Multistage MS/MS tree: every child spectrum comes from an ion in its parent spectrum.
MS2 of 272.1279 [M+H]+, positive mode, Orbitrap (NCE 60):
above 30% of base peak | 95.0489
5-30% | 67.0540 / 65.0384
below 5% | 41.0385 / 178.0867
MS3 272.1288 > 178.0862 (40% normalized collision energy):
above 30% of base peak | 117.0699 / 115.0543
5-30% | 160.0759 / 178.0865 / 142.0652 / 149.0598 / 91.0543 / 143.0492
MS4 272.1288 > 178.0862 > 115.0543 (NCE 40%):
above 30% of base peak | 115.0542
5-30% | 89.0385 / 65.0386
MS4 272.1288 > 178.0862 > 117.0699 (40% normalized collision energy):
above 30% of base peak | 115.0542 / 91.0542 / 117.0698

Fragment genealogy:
C16H18NO3+ -(C6H6O)-> C10H12NO2+ -(CH5NO2)-> C9H7+
C16H18NO3+ -(C6H6O)-> C10H12NO2+ -(CH3NO2)-> C9H9+
formula	C16H17NO3
smiles	Cc1ccoc1CN1CCc2c(cccc2C(=O)O)C1
